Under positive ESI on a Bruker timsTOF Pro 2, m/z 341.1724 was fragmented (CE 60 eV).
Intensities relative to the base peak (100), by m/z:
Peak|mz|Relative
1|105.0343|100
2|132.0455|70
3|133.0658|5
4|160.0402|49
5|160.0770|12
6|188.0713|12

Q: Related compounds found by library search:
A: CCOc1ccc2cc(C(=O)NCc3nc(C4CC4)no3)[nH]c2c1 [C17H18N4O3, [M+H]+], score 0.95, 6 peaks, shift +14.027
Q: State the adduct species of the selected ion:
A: [M+H]+
Q: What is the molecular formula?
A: C17H20N6O2
Q: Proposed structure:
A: CCOc1ccc2cc(C(=O)N3CCCC(c4nnn[nH]4)C3)[nH]c2c1
